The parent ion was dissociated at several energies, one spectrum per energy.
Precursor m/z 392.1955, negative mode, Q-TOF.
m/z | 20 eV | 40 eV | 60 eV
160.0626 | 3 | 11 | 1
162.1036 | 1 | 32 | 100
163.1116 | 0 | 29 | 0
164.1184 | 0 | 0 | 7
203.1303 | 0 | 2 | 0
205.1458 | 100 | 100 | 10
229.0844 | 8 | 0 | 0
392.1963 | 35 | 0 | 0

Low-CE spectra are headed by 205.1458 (C11H17N4-); high-CE spectra are headed by 162.1036 (C9H12N3-).
Adduct: [M-H]-
Identify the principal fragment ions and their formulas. 205.1458 C11H17N4-, 162.1036 C9H12N3-, 160.0626 C7H6N5-
MolecularFormula: C19H23N9O
Structure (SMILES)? CC1c2nnc(C3CCCC3)n2CCN1C(=O)Nc1cnn(-c2ncccn2)c1
